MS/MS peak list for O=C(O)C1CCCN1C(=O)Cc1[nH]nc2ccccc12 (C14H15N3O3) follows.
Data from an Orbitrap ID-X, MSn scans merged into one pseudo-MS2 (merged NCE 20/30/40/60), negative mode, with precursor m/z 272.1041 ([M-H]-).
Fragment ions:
101.040|34%
114.056|100% [C5H8NO2-]
117.046|3% [C7H5N2-]
129.035|3%
129.046|2% [C8H5N2-]
131.062|37% [C8H7N2-]
147.056|22%
157.041|16% [C9H5N2O-]
228.115|14% [C13H14N3O-]
254.094|12% [C14H12N3O2-]
272.105|9% [C14H14N3O3-]
